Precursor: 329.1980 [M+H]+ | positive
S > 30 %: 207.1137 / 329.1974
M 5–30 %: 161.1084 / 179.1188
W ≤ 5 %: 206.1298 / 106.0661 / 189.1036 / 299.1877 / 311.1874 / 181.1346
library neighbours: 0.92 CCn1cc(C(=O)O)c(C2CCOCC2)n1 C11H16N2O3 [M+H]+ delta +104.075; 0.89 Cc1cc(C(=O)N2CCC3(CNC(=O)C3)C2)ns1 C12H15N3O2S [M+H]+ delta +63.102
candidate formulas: C18H24N4O2 (+2.4 ppm), C13H30FN2O4P (-6.1 ppm), C11H29FN6S2 (+8.6 ppm), C16H23F3N4 (+9.9 ppm); 30 CHNOPSFCl formulas within 10 ppm
formula: C18H24N4O2
fragments: 207.1137 C11H15N2O2+; 206.1298 C11H16N3O+; 179.1188 C10H15N2O+; 161.1084 C10H13N2+; 106.0661 C7H8N+
smiles: CCn1cc(C(=O)NC(C)c2cccnc2)c(C2CCOCC2)n1
instrument: Bruker timsTOF Pro 2
collision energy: 20 eV
ccs: 178.8
